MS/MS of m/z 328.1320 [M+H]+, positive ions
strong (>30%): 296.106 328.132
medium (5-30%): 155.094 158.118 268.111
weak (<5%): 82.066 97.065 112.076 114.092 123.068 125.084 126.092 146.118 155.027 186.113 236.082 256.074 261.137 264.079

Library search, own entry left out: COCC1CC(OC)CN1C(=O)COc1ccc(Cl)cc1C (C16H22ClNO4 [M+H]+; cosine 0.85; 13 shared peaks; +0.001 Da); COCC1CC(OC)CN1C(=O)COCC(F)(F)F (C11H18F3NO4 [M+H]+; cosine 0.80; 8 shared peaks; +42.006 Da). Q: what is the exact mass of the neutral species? 327.1237. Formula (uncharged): C16H22ClNO4. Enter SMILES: COCC1CC(OC)CN1C(=O)COc1ccc(Cl)c(C)c1. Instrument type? Bruker timsTOF Pro 2. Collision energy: 20 eV. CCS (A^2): 251.4.
